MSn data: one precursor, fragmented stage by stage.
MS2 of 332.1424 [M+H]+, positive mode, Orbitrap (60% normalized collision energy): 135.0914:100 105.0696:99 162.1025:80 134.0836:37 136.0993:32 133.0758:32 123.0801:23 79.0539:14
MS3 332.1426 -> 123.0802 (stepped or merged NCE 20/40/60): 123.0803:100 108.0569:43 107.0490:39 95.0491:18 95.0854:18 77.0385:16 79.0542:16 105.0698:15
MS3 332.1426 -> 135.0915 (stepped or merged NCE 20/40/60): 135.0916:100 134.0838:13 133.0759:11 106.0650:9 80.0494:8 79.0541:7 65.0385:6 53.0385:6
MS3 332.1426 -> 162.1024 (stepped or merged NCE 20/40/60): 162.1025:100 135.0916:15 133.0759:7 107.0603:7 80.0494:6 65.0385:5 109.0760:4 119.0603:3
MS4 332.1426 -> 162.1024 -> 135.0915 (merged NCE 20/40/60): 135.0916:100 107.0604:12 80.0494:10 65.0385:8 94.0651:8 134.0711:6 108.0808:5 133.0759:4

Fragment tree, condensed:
C17H22N3O2S+ -(C9H11NO2S)-> C8H11N2+
C17H22N3O2S+ -(C8H10O2S)-> C9H12N3+ -(CHN)-> C8H11N2+
{"formula": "C17H21N3O2S", "smiles": "Cc1ccc(C)c(S(=O)(=O)N2CCn3nc4c(c3C2)CCC4)c1"}
